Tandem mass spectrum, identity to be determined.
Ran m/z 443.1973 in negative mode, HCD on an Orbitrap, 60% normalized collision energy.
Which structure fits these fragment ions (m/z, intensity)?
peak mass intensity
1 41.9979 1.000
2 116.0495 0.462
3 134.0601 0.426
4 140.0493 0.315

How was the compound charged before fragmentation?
[M-H]-
Top-ranked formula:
C27H28N2O4
Structure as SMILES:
COC(=O)C(Cc1ccccc1)NC(=O)C(Cc1ccccc1)NC(=O)c1ccc(C)cc1
